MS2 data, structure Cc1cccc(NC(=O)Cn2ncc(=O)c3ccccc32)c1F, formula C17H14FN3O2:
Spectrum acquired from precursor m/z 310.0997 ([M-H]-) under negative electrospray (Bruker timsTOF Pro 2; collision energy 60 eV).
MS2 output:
145.041 100 C8H5N2O-
132.044 5 C8H6NO-
131.037 2 C8H5NO-
129.045 4 C8H5N2-
124.055 3 C7H7FN-
102.035 23 C7H4N-
77.040 14 C6H5-
